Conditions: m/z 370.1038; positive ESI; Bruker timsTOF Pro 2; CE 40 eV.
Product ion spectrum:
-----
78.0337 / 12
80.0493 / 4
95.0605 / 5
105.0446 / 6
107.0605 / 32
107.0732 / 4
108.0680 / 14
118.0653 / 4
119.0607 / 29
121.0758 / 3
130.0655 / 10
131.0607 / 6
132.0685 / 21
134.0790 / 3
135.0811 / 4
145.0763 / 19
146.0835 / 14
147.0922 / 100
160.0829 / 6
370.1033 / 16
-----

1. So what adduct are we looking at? [M+H]+
2. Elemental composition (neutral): C16H17F2N3O3S
3. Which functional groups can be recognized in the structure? aniline nitrogen; sulfonamide; benzene ring; pyridine; pyrrolidine
4. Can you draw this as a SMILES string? O=S(=O)(NC1CCN(c2ccccn2)C1)c1ccccc1OC(F)F
